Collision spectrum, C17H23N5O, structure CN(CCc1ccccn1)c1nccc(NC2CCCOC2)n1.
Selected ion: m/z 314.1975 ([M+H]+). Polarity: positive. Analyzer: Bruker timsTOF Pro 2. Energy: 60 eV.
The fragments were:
• 106.066,100
• 78.034,22
• 125.082,20
• 108.056,10
• 137.083,10
• 81.045,7
• 122.072,4
• 209.140,3
• 221.140,3
• 85.065,3
• 177.114,2
• 139.098,2
• 69.045,2
• 149.083,2
• 165.115,2
• 95.061,2
• 77.040,2
CCS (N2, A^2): 178.4
